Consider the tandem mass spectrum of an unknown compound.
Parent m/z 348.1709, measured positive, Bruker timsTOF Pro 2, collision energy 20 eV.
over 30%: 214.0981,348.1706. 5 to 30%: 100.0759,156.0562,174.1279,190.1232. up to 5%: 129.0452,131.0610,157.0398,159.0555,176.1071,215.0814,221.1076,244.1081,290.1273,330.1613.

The [M+H]+ assignment implies a neutral mass of 348.1709 - 1.0073 = 347.1636 Da.
How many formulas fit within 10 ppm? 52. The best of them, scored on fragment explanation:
C21H21N3O2 +0.7 ppm, 99%
C18H22FN3O3 -2.6 ppm, 97%
C14H18FN9O +5.2 ppm, 99%
Result: C21H21N3O2 (+0.7 ppm, RDBE 13). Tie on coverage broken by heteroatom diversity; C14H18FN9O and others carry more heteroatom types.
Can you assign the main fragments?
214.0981 C12H12N3O+, loss of C9H10O
190.1232 C12H16NO+, loss of C9H6N2O
174.1279 C12H16N+, loss of C9H6N2O2
156.0562 C9H6N3+, loss of C12H16O2
100.0759 C5H10NO+, loss of C16H12N2O; methylene-morpholinium
Substructure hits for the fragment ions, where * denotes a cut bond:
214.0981 *CC(C)N(*)C(=O)c1cnc2ccccc2n1
190.1232 *N1C(C)COC(c2ccccc2)C1C
Answer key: 2-(3,5-dimethyl-2-phenylmorpholine-4-carbonyl)quinoxaline (C21H21N3O2); SMILES CC1COC(c2ccccc2)C(C)N1C(=O)c1cnc2ccccc2n1
